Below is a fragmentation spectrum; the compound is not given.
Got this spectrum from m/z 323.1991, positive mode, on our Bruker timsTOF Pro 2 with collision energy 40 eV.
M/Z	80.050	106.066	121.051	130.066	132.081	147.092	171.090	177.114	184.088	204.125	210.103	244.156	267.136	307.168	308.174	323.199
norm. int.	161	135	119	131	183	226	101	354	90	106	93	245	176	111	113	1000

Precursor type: [M+H]+. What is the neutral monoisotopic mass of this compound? 322.1906. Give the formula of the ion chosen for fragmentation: C18H23N6+. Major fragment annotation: 267.136 C14H15N6+; 244.156 C13H18N5+; 177.114 C9H13N4+; 147.092 C9H11N2+; 132.081 C9H10N+. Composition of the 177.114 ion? C9H13N4+. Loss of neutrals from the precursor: C4H8 (butene) to 267.136. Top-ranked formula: C18H22N6. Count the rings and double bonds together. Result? 11. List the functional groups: aniline nitrogen, pyridine, pyrrolidine. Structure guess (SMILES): CC(C)(C)c1nnc2ccc(N3CCCC3c3cccnc3)nn12.
